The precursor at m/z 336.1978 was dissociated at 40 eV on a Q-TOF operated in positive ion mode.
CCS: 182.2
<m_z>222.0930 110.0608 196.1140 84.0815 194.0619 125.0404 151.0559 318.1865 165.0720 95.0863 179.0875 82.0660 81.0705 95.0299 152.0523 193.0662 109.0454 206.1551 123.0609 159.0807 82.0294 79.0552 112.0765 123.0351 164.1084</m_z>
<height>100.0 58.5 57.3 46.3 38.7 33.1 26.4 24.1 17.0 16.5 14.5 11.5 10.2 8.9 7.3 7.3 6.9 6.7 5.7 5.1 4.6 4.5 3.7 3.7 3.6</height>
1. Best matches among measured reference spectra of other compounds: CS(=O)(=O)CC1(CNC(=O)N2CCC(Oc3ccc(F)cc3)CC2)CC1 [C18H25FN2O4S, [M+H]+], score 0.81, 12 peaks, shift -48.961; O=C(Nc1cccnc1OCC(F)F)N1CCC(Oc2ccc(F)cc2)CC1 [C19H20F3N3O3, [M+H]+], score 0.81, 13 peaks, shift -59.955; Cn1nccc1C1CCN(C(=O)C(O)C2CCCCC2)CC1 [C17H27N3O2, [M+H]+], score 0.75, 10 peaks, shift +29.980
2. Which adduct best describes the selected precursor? [M+H]+
3. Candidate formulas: C16H27F2NO4 (-0.9 ppm), C19H26FNO3 (+2.5 ppm), C22H25NO2 (+6.0 ppm); 22 CHNOPSFCl formulas within 10 ppm
4. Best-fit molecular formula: C19H26FNO3
5. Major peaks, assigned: 222.0930 C12H13FNO2+, 196.1140 C11H15FNO+, 84.0815 C5H10N+
6. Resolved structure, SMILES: O=C(CC1CCCCC1O)N1CCC(Oc2ccccc2F)CC1
